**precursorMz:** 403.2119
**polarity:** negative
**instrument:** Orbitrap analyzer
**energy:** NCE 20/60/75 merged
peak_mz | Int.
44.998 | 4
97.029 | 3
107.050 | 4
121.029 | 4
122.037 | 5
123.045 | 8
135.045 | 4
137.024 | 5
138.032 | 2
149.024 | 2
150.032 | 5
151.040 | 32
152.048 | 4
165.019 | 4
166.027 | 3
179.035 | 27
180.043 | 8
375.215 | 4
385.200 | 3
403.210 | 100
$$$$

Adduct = [M-H]-
Neutral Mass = 404.2199
Candidate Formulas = C23H32O6 (-1.8 ppm), C19H28F4N4O (-1.9 ppm), C18H35F3O4S (-4.1 ppm), C20H33FO7 (-4.6 ppm), C16H29F5N4O2 (-4.7 ppm); 39 CHNOPSFCl formulas within 5 ppm
Formula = C23H32O6
Precursor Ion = C23H31O6-
Class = Organoheterocyclic compounds > Benzofurans
Name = Mer NF5003B
Smiles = CC1CCC2C(C)(C)C(O)C(O)CC2(C)C12Cc1c(O)cc(CO)c(C=O)c1O2
Main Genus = Stachybotrys
